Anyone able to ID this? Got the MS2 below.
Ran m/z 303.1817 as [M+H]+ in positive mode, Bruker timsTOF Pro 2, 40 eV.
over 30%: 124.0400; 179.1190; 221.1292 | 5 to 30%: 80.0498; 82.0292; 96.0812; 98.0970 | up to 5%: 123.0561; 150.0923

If [M+H]+ is correct, the neutral compound is 303.1817 - 1.0073 = 302.1744 Da.
Mass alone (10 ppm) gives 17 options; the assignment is C16H22N4O2, error +0.5 ppm, RDBE 8.
Product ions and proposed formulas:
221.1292 C12H17N2O2+, loss of C4H6N2
179.1190 C10H15N2O+, loss of C6H8N2O
124.0400 C6H6NO2+, loss of C10H17N3
98.0970 C6H12N+, loss of C10H11N3O2
96.0812 C6H10N+, loss of C10H13N3O2
82.0292 C4H4NO+, loss of C12H19N3O
80.0498 C5H6N+, loss of C11H17N3O2
Q: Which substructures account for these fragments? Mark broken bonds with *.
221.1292 *CC1CCCCN1C(=O)c1c(C)noc1C
124.0400 *C(=O)c1c(C)noc1C
98.0970 *CC1CCCCN1*
96.0812 *CC1CCCCN1*
Confirmed: Cc1cnn(CC2CCCCN2C(=O)c2c(C)noc2C)c1 (C16H22N4O2).
